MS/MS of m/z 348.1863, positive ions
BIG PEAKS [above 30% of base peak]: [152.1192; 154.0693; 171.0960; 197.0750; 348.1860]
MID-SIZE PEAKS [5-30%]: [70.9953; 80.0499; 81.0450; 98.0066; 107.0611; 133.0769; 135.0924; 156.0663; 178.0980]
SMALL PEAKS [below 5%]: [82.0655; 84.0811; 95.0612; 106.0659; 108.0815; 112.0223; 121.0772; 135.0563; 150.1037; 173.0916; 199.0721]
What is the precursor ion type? [M+H]+. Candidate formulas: C17H25N5OS (+3.0 ppm), C16H27ClFN3O2 (+4.1 ppm), C14H21N9O2 (-8.1 ppm), C13H27F2NO7 (+10.0 ppm); 34 CHNOPSFCl formulas within 10 ppm. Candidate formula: C17H25N5OS. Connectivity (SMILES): CC(C)(C)c1nc(CNC(=O)N2CCCCC2c2cn[nH]c2)cs1. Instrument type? Bruker timsTOF Pro 2. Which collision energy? stepped 20/40/60 eV. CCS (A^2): 184.0.
